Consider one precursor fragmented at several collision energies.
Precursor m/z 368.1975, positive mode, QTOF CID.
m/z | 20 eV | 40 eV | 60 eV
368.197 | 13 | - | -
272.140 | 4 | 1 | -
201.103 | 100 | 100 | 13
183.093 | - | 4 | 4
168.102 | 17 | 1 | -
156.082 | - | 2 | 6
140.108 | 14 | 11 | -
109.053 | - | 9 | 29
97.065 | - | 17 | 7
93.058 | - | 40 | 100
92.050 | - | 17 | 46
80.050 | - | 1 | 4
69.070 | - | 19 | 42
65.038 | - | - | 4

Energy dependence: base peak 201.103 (C12H13N2O+) at low CE -> 93.058 (C6H7N+) at high CE.
By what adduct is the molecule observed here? [M+H]+
Annotate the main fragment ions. 201.103 C12H13N2O+, 168.102 C9H14NO2+, 140.108 C8H14NO+, 109.053 C6H7NO+, 97.065 C6H9O+, 93.058 C6H7N+, 92.050 C6H6N+, 69.070 C5H9+
What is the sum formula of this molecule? C21H25N3O3
Structure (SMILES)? C(C)(NC(=O)C1CCCC1)C(=O)Nc1cccc(OCc2ccccn2)c1
